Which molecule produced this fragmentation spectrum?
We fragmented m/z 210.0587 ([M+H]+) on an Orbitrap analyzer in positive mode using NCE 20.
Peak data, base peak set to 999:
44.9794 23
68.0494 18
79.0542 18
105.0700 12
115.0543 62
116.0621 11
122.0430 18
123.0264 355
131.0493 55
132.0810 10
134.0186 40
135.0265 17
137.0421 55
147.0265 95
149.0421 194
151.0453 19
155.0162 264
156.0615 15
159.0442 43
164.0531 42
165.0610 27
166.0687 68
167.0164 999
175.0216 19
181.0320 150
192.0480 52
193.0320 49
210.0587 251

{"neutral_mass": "209.0510", "fragments": "167.0164 C8H7O2S+; 155.0162 C7H7O2S+; 149.0421 C9H9S+", "formula": "C10H11NO2S", "rdbe": "6", "smiles": "O=C(O)c1cc2c(s1)CN(C1CC1)C2"}
